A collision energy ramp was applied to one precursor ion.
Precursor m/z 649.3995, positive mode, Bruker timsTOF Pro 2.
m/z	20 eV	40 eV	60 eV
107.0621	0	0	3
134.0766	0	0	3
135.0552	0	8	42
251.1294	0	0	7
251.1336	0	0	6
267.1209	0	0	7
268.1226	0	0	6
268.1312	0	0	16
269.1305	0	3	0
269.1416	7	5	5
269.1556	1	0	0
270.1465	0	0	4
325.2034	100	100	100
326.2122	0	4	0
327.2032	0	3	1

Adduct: [2M+H]+
Fragments: 325.2034 C19H25N4O+, 135.0552 C7H7N2O+
Formula: C19H24N4O
Name: 5-(4-tert-butyl-1,2,3,4-tetrahydroquinoxaline-1-carbonyl)-N-methylpyridin-2-amine
Smiles: CNc1ccc(C(=O)N2CCN(C(C)(C)C)c3ccccc32)cn1
